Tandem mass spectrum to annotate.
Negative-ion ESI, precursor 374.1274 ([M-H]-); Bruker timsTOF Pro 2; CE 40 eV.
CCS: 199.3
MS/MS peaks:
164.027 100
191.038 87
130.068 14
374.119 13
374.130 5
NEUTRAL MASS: 375.1350
PRECURSOR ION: C19H21ClN3O3-
FRAGMENTS: 191.038 C10H8ClN2-
FORMULA: C19H22ClN3O3
RDBE: 10
GROUPS: carboxylic acid, amide, benzene ring, piperidine, pyrazole, aryl chloride
NAME: 3-{1-[1-(2-chlorophenyl)-4-methyl-1H-pyrazole-3-carbonyl]piperidin-3-yl}propanoic acid
SMILES: Cc1cn(-c2ccccc2Cl)nc1C(=O)N1CCCC(CCC(=O)O)C1
